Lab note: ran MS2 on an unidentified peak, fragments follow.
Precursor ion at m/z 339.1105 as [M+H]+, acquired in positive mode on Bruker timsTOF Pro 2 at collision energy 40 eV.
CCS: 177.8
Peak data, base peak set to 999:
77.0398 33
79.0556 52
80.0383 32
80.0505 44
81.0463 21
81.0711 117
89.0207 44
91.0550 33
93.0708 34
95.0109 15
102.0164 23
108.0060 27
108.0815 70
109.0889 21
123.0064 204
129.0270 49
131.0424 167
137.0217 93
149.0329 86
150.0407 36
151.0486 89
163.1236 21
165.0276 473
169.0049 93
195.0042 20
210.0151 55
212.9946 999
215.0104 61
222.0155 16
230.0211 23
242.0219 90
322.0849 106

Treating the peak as [M+H]+ leaves a neutral of 339.1105 - 1.0073 = 338.1032 Da.
formula_candidates=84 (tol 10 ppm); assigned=C12H17F3N4O2S; error=+2.3 ppm; rdbe=5
Fragment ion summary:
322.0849 C12H15F3N3O2S+, loss of ammonia (H3N)
242.0219 C6H7F3N3O2S+, loss of C6H11N
215.0104 C5H6F3N2O2S+, loss of C7H12N2
212.9946 C5H4F3N2O2S+, loss of C7H14N2
210.0151 C5H6F2N3O2S+, loss of C7H12FN
169.0049 C4H4F3N2S+, loss of C8H14N2O2
151.0486 C5H6F3N2+, loss of C7H12N2O2S
149.0329 C5H4F3N2+, loss of C7H14N2O2S
81.0711 C6H9+, loss of C6H9F3N4O2S
Best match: Cn1nc(C(F)(F)F)cc1S(=O)(=O)N1CC(N)C2(CCC2)C1 [C12H17F3N4O2S]
